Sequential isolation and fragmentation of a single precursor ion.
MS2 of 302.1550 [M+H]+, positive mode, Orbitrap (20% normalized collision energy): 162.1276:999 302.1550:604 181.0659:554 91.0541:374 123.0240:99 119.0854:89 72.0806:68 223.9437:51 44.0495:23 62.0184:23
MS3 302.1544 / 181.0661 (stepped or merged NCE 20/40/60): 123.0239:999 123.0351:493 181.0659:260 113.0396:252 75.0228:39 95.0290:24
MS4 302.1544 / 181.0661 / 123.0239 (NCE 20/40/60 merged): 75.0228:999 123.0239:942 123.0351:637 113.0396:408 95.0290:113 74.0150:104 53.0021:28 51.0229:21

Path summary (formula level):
C18H21FNO2+, minus C8H11N gives C10H10FO2+, minus C3H6O gives C7H4FO+
formula: C18H20FNO2
smiles: CC(CN(C)Cc1ccccc1)OC(=O)c1ccc(F)cc1
